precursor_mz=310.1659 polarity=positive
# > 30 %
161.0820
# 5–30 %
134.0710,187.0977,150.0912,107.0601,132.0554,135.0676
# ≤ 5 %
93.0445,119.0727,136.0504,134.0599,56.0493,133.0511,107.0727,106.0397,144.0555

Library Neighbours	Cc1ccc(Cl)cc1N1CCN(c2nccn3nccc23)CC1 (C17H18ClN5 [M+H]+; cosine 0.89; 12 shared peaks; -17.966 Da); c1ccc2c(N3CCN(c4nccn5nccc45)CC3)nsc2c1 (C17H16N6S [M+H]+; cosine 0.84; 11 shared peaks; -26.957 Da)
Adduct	[M+H]+
Formula	C17H19N5O
Precursor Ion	C17H20N5O+
Rdbe	11
Smiles	COc1cccc(N2CCN(c3nccn4nccc34)CC2)c1
Instrument	Orbitrap ID-X
Collision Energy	NCE 60%
